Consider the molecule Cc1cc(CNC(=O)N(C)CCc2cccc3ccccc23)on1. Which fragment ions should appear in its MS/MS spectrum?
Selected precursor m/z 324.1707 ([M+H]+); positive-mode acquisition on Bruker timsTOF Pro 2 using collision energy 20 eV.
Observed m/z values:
strong (>30%): 212.1078 [C14H14NO+] 186.1288 [C13H16N+] 155.0863 [C12H11+]
medium (5-30%): 324.1713 [C19H22N3O2+]
weak (<5%): 182.0928 [C8H12N3O2+]
CCS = 167.7
